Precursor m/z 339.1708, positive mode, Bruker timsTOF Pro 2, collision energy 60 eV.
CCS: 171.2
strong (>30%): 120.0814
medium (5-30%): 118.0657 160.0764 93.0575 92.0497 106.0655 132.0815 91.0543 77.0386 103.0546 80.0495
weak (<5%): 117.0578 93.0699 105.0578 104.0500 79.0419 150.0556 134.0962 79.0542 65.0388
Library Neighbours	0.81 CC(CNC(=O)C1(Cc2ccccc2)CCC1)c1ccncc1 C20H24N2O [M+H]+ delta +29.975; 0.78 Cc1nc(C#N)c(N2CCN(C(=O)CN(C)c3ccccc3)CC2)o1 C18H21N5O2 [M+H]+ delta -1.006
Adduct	[M+H]+
Formula	C20H22N2O3
Precursor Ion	C20H23N2O3+
Smiles	CC(=O)N1CCCc2cc(C(=O)OCCCc3ccncc3)ccc21
